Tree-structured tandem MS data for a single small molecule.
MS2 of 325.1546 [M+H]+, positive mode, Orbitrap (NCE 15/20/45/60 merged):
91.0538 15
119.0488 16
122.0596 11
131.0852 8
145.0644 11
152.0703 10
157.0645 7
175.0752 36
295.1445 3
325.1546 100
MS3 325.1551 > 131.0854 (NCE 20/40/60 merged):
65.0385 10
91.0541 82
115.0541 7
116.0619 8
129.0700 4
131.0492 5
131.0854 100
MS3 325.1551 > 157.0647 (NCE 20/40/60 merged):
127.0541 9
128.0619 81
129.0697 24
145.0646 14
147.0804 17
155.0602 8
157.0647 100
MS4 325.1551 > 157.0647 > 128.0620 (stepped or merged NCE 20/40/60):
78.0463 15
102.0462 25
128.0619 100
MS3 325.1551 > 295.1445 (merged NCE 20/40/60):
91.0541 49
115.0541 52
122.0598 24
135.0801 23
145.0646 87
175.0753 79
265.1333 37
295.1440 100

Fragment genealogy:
C19H21N2O3+ -(C9H10N2O3)-> C10H11+
C19H21N2O3+ -(C8H12N2O2)-> C11H9O+ -(CHO)-> C10H8+
C19H21N2O3+ -(CH2O)-> C18H19N2O2+
Question: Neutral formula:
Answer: C19H20N2O3
Question: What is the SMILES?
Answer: c1(C(=O)Nc2cnc3c(c2)COCC3)cccc(C2CCOC2)c1
